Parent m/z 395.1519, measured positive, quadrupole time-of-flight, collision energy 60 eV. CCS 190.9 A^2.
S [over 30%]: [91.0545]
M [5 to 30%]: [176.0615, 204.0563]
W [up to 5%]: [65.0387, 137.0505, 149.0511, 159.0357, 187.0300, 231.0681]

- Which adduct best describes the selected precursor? [M+H]+
- Formula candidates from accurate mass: C21H19FN4O3 (+1.3 ppm), C17H28Cl2F4O (-1.8 ppm), C11H23N8O6P (-8.1 ppm); 142 CHNOPSFCl formulas within 10 ppm
- Write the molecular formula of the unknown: C21H19FN4O3
- Report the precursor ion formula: C21H20FN4O3+
- Assign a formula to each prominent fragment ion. 91.0545 C7H7+
- Diagnostic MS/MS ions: 91.0545 = benzyl/tropylium
- What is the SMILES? O=c1c2cnn(-c3ccc(F)cc3)c2ncn1CC(O)COCc1ccccc1
